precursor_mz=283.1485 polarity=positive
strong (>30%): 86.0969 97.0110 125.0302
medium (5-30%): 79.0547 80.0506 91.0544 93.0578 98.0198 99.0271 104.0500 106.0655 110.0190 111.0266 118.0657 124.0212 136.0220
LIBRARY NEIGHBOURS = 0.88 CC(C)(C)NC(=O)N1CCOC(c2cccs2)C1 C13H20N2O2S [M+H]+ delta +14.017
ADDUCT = [M+H]+
FORMULA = C14H22N2O2S
FRAGMENTS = 125.0302 C6H7NS+; 111.0266 C6H7S+; 110.0190 C6H6S+; 99.0271 C5H7S+; 97.0110 C5H5S+; 93.0578 C6H7N+; 86.0969 C5H12N+; 80.0506 C5H6N+
SMILES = O1CCN(C(=O)C(N)CC(C)C)CC1c1cccs1
INSTRUMENT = Bruker timsTOF Pro 2
COLLISION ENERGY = 60 eV
